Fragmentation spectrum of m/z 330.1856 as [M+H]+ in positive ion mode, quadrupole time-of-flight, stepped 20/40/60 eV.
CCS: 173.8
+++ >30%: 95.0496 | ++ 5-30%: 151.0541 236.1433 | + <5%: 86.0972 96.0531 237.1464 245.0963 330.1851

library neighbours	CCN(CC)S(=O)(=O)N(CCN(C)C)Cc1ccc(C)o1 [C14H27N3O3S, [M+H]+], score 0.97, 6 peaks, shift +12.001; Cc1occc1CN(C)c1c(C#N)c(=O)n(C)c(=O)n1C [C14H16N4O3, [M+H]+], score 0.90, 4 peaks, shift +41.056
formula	C15H27N3O3S
fragments	236.1433 C9H22N3O2S+; 95.0496 C6H7O+
groups	tertiary amine, sulfonamide, piperidine, furan
smiles	Cc1ccc(CN(CCN(C)C)S(=O)(=O)N2CCCCC2)o1
